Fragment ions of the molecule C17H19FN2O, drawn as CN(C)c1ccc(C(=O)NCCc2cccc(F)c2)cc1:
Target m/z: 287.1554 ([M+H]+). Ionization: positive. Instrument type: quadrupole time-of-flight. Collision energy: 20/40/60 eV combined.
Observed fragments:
77.0391:194[C6H5+] 103.0547:170[C8H7+] 106.0656:108[C7H8N+] 120.0814:116 122.0970:117[C8H12N+] 134.0606:417[C8H8NO+] 148.0764:999[C9H10NO+] 287.1562:721[C17H20FN2O+]
